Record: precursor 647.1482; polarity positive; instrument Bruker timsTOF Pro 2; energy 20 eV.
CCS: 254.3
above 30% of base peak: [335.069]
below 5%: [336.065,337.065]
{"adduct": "[2M+Na]+", "formula": "C14H12N6OS"}
